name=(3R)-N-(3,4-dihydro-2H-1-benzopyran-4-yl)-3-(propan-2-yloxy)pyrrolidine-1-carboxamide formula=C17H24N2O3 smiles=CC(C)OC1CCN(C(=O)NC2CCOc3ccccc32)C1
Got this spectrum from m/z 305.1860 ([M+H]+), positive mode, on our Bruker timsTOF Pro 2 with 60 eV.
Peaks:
```text
105.0703=100
77.0391=26
79.0547=24
103.0547=23
133.0651=19
70.0657=8
115.0544=4
91.0546=2
```
Collision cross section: 174.9
